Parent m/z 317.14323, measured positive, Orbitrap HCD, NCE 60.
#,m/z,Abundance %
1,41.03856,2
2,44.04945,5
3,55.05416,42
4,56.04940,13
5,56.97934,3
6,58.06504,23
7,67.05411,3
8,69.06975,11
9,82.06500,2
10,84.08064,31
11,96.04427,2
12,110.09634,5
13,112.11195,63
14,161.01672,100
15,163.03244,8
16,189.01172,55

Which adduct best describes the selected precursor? [M+H]+. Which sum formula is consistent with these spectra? C16H20N4OS. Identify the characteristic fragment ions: 84.08064 = tetrahydropyridinium (piperidine type). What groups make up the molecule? amide; tertiary amine; pyridine; piperidine; thiazole. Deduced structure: CCN1CCC(NC(=O)c2cnc(-c3ccccn3)s2)CC1.
